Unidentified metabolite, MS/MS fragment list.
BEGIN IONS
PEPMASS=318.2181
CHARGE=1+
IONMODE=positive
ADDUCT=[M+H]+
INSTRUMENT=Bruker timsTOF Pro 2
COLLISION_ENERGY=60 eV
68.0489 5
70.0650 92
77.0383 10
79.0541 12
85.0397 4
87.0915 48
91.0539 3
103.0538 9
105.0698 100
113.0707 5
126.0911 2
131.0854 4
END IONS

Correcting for [M+H]+, the parent compound comes out at 318.2181 - 1.0073 = 317.2108 Da.
12 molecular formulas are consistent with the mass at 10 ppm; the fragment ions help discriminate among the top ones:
C11H27N9S -0.6 ppm, 92%
C18H27N3O2 +1.6 ppm, 100%
C11H24FN9O +6.4 ppm, 96%
C16H26F3N3 +9.3 ppm, 92%
C13H25F2N7 -9.9 ppm, 92%
Top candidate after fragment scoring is C18H27N3O2 at +1.6 ppm with RDBE 7.
Sub-formulas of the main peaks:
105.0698 C8H9+, loss of C10H19N3O2
87.0915 C4H11N2+, loss of C14H17NO2
79.0541 C6H7+, loss of C12H21N3O2
77.0383 C6H5+, loss of C12H23N3O2; phenyl
70.0650 C4H8N+, loss of C14H20N2O2; pyrrolinium (proline/pyrrolidine immonium)
Fragment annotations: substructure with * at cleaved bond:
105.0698 *Cc1ccccc1C
87.0915 *NC1CCN(*)C1
79.0541 *c1ccccc1*
77.0383 *c1ccccc1*
The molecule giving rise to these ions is CCC(=O)N1CCC(NC(=O)NCCCc2ccccc2C)C1 (C18H27N3O2).
